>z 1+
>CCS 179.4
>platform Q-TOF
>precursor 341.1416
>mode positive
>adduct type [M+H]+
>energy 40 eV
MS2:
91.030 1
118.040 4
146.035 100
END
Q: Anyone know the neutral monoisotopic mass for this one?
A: 340.1336
Q: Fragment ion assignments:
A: 146.035 C7H4N3O+; 118.040 C6H4N3+
Q: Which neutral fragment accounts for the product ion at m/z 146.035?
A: C11H14FNO
Q: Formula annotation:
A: C18H17FN4O2
Q: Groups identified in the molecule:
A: amide, benzene ring, piperidine, pyrazole, pyrimidine, aryl fluoride
Q: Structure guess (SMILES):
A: O=C(c1cnn2cccnc12)N1CCC(Oc2cccc(F)c2)CC1
